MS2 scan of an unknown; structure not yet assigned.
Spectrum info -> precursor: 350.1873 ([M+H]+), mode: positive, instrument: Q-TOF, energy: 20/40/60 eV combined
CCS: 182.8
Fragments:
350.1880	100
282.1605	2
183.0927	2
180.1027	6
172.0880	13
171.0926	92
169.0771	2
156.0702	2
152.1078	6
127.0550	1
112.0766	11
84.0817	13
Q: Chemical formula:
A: C21H23N3O2
Q: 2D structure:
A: O=C(Nc1ccncc1-c1ccccc1)C1CCCN(C(=O)C2CC2)C1
